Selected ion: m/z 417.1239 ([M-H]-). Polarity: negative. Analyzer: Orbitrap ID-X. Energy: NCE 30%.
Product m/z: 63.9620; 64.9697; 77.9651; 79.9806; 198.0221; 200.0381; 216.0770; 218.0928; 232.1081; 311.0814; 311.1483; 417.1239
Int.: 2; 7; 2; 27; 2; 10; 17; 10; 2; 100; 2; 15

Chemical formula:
C19H22N4O5S
Structure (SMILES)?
COc1ccccc1CNS(=O)(=O)c1cc(-c2[nH]ncc2C(=O)N(C)C)oc1C
State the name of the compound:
5-(4-{[(2-METHOXYPHENYL)METHYL]SULFAMOYL}-5-METHYLFURAN-2-YL)-N,N-DIMETHYL-1H-PYRAZOLE-4-CARBOXAMIDE
